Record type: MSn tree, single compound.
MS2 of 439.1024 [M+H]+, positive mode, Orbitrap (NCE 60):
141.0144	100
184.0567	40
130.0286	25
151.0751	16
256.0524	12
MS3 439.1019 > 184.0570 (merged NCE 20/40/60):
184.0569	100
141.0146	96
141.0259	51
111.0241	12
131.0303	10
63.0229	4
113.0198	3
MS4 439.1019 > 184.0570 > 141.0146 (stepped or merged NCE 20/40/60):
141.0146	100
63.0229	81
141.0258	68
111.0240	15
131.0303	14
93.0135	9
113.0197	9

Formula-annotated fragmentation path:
C24H18ClF2N2O2+ -(C15H10ClNO)-> C9H8F2NO+ -(C2H5N)-> C7H3F2O+
Formula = C24H17ClF2N2O2
Smiles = N1(C(=O)c2ccc(F)c(F)c2)CCN2C(=O)c3ccccc3C12c1ccc(Cl)c(C)c1
Name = (R)-VU 6008667
